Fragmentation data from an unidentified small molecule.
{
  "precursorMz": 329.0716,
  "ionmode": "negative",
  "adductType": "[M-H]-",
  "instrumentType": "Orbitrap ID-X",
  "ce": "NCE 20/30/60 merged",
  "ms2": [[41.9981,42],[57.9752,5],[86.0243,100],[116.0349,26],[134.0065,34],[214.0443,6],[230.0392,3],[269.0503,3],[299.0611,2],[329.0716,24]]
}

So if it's [M-H]-, the molecule itself is 329.0716 + 1.0073 = 330.0789 Da.
Elemental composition C15H14N4O3S (+0.7 ppm, RDBE 11), picked from 42 formulas within 5 ppm.
Annotated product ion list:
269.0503 C13H9N4OS-, loss of C2H4O2
214.0443 C11H8N3S-, loss of C4H5NO3
134.0065 C7H4NS-, loss of C8H9N3O3
116.0349 C4H6NO3-, loss of C11H7N3S
86.0243 C3H4NO2-, loss of C12H9N3OS
41.9981 CNO-, loss of C14H13N3O2S; cyanate
Pieces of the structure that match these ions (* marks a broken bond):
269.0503 *C(*)NC(=O)c1nccnc1-c1nc2ccccc2s1
214.0443 *c1nccnc1-c1nc2ccccc2s1
134.0065 *c1nc2ccccc2s1
116.0349 *C(=O)NC(CO)CO
This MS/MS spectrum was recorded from O=C(NC(CO)CO)c1nccnc1-c1nc2ccccc2s1, which has the formula C15H14N4O3S.
